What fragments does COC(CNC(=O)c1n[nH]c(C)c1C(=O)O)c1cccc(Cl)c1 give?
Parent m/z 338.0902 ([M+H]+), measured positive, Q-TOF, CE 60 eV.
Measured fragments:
68.013,9; 75.023,10 C6H3+; 101.039,56 C8H5+; 102.046,100 C8H6+; 109.041,16; 117.058,9 C8H7N+; 118.065,9 C8H8N+; 119.073,16 C8H9N+; 134.035,23 C6H4N3O+; 137.016,27 C8H6Cl+; 152.062,16; 153.030,11 C6H5N2O3+; 162.011,13 C9H5ClN+; 174.011,21; 178.065,23; 179.072,23; 214.042,11; 243.032,35 C13H8ClN2O+
Collision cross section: 174.4
